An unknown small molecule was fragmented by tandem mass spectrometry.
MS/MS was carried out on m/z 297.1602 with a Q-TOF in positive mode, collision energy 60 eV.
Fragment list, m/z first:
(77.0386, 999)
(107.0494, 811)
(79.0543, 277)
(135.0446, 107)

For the [M+H]+ case the neutral comes to 297.1602 - 1.0073 = 296.1529 Da.
10 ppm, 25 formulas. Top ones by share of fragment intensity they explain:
C11H20N8S -0.8 ppm, 100%
C18H20N2O2 +1.5 ppm, 100%
C16H25O3P -4.1 ppm, 100%
C13H21ClN6 +4.4 ppm, 100%
C17H25ClO2 -4.7 ppm, 100%
Same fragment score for C18H20N2O2 and C11H20N8S; reported formula C18H20N2O2 (error +1.5 ppm, RDBE 10).
Fragments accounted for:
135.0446 C8H7O2+, loss of C10H14N2
107.0494 C7H7O+, loss of C11H14N2O
79.0543 C6H7+, loss of C12H14N2O2
77.0386 C6H5+, loss of C12H16N2O2; phenyl
It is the C18H20N2O2 compound drawn as C(=O)(c1cc(C)cc(O)c1)N1CCN(c2ccccc2)CC1.
